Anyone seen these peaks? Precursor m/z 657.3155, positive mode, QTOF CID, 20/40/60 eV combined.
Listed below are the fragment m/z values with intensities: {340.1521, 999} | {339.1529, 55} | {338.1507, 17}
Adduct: [2M+Na]+
Formula: C18H23NO4
